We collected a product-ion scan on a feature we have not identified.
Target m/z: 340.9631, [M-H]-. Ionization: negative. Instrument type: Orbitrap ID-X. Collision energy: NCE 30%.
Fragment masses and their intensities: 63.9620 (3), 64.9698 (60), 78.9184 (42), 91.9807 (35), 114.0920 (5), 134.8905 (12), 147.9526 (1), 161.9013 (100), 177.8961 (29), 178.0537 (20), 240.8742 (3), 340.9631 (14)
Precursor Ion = C9H14BrN2O3S2-
Formula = C9H15BrN2O3S2
Rdbe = 3
Smiles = C(O)(CNS(=O)(=O)c1sncc1Br)CC(C)C
